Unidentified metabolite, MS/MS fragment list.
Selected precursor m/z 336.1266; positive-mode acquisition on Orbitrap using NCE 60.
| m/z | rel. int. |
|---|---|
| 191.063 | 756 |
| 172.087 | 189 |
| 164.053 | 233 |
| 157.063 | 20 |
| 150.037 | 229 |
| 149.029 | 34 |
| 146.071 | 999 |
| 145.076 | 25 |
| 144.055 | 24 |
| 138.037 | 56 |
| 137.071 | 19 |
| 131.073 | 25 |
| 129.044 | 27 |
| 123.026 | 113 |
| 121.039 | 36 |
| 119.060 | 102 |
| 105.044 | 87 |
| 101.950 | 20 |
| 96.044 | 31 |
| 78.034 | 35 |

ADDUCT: [M+H]+
NEUTRAL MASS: 335.1205
PRECURSOR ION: C18H18N5S+
FRAGMENTS: 191.063 C10H11N2S+; 172.087 C10H10N3+; 150.037 C8H8NS+; 149.029 C8H7NS+; 146.071 C8H8N3+; 119.060 C7H7N2+; 105.044 C6H5N2+; 78.034 C5H4N+
FORMULA: C18H17N5S
RDBE: 13
GROUPS: aniline nitrogen; nitrile; benzene ring; pyridine; piperazine; thiazole
SMILES: Cc1cccc2sc(N3CCN(c4ncccc4C#N)CC3)nc12
